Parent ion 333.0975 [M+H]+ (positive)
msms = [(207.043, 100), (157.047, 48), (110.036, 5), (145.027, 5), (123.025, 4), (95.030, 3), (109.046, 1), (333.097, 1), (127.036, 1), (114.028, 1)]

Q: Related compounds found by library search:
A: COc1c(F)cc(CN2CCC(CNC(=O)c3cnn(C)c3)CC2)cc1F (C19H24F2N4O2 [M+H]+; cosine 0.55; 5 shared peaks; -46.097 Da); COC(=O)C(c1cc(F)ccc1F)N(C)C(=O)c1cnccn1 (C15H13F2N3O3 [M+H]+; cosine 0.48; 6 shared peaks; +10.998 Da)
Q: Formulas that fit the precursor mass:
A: C18H20O2S2 (-0.7 ppm), C13H12F4N4O2 (+1.8 ppm), C21H16O2S (+9.4 ppm); 86 CHNOPSFCl formulas within 10 ppm
Q: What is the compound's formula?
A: C13H12F4N4O2
Q: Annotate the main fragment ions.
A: 207.043 C9H7F4O+
Q: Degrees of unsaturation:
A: 8
Q: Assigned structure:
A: COc1ccc(C(NC(=O)Nc2cc[nH]n2)C(F)(F)F)cc1F
Q: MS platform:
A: Bruker timsTOF Pro 2
Q: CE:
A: 20/40/60 eV combined
Q: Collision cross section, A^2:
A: 174.2
